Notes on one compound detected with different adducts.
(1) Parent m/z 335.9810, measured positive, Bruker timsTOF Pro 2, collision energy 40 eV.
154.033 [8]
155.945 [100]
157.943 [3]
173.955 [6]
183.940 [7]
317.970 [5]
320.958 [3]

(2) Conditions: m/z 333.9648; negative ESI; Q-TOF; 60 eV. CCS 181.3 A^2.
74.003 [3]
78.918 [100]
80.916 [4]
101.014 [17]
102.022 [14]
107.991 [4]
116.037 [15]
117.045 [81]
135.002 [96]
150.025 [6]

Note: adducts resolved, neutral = 334.9737 from 335.9810 as [M+H]+, 334.9721 from 333.9648 as [M-H]-.
FORMULA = C13H10BrN3OS
FRAGMENTS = from the [M+H]+ precursor, 317.970 C13H9BrN3S+, 183.940 C6H3BrNO+, 155.945 C5H3BrN+, 154.033 C7H8NOS+
SMILES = CCc1cc(C#N)c(NC(=O)c2ccc(Br)cn2)s1
